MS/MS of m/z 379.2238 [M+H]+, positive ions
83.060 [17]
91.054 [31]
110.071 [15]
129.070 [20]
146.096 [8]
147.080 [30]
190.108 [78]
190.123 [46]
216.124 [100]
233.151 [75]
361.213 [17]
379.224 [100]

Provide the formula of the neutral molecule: C21H26N6O. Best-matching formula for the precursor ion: C21H27N6O+. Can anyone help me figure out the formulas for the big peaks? 233.151 C11H17N6+, 216.124 C11H14N5+, 190.123 C12H16NO+, 190.108 C9H12N5+, 91.054 C7H7+. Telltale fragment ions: 91.054 = benzyl/tropylium. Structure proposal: C(CCc1ccccc1)C(=O)NCCNc1cc(-n2ccnc2C)nc(C)n1. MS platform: Orbitrap ID-X. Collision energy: 45% (normalized).
